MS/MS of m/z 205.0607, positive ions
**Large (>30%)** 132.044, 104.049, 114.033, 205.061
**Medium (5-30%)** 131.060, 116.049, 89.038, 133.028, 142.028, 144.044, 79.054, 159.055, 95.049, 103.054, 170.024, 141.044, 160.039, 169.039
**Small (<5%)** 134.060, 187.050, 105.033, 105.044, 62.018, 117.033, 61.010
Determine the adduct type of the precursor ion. [M+H]+. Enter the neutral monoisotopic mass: 204.0535. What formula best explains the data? C10H8N2O3. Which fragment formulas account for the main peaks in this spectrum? 132.044 C8H6NO+, 114.033 C8H4N+, 104.049 C7H6N+. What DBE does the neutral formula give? 8. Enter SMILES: N1=C(C(=O)O)C(c2ccccc2)C(=O)N1. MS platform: Orbitrap ID-X. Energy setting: NCE 45.
